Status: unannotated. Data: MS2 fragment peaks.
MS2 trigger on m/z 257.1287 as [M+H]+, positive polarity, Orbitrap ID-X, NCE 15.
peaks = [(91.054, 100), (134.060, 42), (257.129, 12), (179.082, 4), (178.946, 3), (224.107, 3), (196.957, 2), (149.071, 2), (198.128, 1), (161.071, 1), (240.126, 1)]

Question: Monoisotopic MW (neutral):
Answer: 256.1212
Question: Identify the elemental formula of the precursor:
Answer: C15H17N2O2+
Question: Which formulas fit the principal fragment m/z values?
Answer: 179.082 C9H11N2O2+, 134.060 C8H8NO+, 91.054 C7H7+
Question: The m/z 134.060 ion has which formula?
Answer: C8H8NO+
Question: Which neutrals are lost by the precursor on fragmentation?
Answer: C6H6 (benzene) to 179.082
Question: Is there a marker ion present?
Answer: 91.054 = benzyl/tropylium
Question: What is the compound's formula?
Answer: C15H16N2O2
Question: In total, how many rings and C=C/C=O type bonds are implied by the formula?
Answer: 9
Question: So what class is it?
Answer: Benzenoids > Benzene and substituted derivatives > Phenylmethylamines
Question: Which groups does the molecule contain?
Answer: amide, aniline nitrogen, benzene ring
Question: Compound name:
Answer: TH34
Question: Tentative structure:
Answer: Cc1ccc(C(=O)NO)cc1NCc1ccccc1
